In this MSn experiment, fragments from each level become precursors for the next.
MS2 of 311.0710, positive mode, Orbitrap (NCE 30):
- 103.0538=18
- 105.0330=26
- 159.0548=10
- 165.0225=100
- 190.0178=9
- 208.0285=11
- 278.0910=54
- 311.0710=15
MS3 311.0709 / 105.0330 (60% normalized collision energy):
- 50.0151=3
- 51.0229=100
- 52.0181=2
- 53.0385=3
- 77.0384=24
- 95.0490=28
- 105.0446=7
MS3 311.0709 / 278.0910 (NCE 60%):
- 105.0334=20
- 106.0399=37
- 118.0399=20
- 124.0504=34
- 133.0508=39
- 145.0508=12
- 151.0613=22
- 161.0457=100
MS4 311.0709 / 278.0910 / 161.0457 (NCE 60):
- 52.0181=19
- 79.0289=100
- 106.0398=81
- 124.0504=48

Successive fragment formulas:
C14H11N6OS+, minus HS gives C14H10N6O+
1. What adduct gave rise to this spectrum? [M+H]+
2. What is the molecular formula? C14H10N6OS
3. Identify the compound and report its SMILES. n1nc(CSc2ncnc3nc[nH]c23)oc1-c1ccccc1
